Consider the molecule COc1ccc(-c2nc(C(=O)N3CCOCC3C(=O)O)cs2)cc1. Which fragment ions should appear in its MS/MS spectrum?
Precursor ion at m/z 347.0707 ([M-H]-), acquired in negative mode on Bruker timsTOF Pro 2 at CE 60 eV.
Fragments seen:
118.030 100
131.038 25
142.030 38
170.029 4
175.010 21 C9H5NOS-
190.033 15 C10H8NOS-
200.018 6 C11H6NOS-
CCS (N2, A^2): 192.2
